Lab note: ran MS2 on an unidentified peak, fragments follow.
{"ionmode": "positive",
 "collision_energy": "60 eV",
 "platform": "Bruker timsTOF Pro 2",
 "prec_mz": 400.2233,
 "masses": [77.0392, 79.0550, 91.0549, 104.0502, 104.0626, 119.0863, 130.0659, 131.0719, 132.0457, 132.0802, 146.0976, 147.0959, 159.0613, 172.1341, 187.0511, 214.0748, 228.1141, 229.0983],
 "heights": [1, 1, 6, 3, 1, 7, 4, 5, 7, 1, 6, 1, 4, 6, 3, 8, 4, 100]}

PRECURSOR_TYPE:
[M+H]+
The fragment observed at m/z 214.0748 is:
C12H10N2O2+
Elemental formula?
C22H29N3O4
What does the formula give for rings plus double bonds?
10
Which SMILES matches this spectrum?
CC(C)c1cccc(-n2cc(O)c(C(=O)N3CCOCC4(CCOCC4)C3)n2)c1
Which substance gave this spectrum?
3-{3,8-dioxa-11-azaspiro[5.6]dodecane-11-carbonyl}-1-[3-(propan-2-yl)phenyl]-1H-pyrazol-4-ol
